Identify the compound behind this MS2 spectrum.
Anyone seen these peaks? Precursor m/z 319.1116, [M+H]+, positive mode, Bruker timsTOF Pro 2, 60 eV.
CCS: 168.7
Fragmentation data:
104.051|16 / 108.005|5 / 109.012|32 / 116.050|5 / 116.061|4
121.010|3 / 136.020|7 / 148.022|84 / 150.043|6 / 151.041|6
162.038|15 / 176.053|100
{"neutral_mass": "318.1038", "precursor_ion": "C16H19N2O3S+", "fragments": "176.053 C10H10NS+; 148.022 C8H6NS+; 104.051 C7H6N+", "formula": "C16H18N2O3S", "rdbe": "9", "groups": "carboxylic acid; amide; benzene ring; pyrrolidine; thiazole", "smiles": "C1(C(=O)O)CCCN1C(=O)CCCc1nc2ccccc2s1"}
